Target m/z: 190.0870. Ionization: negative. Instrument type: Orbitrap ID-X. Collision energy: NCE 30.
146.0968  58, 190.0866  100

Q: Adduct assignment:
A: [M-H]-
Q: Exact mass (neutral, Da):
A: 191.0946
Q: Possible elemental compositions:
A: C11H13NO2 (-1.8 ppm), C6H14ClN5 (+2.6 ppm)
Q: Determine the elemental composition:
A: C11H13NO2
Q: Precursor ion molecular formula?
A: C11H12NO2-
Q: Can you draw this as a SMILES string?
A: O=C(O)C1CCN(c2ccccc2)C1
